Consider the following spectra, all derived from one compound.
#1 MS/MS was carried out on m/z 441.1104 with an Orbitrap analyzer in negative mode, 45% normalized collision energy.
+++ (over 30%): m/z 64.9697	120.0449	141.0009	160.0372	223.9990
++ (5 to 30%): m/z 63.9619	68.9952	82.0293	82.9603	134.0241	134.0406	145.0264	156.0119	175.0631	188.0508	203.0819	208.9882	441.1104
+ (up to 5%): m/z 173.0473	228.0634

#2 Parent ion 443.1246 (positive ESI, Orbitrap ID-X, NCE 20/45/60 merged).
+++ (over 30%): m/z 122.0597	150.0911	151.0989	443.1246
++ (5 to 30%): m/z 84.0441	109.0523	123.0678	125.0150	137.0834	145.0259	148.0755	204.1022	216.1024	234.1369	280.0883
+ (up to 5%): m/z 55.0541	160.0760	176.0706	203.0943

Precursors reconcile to 442.1177 from 441.1104 as [M-H]-, 442.1173 from 443.1246 as [M+H]+.
{"formula": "C20H21F3N2O4S", "fragments": "from the [M-H]- precursor, 203.0819 C11H11N2O2-, 145.0264 C7H4F3-, 120.0449 C7H6NO-, 82.0293 C4H4NO-, 64.9697 HO2S-", "smiles": "CCOc1ccc(N2CC(CNS(=O)(=O)c3ccccc3C(F)(F)F)CC2=O)cc1"}
